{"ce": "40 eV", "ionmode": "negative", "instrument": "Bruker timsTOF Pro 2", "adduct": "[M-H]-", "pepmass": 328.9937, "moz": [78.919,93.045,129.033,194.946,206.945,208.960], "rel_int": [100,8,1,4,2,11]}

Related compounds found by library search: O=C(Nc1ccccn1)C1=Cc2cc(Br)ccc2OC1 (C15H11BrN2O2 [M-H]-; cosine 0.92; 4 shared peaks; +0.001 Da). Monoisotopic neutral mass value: 330.0004. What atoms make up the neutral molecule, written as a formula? C15H11BrN2O2. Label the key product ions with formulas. 208.960 C9H6BrO-; 194.946 C8H4BrO-; 93.045 C5H5N2-; 78.919 Br-. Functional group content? amide; benzene ring; pyridine; aryl bromide. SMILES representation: Brc1ccc2c(c1)C=C(C(=O)Nc1ccncc1)CO2. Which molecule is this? 6-bromo-N-(pyridin-4-yl)-2H-chromene-3-carboxamide.
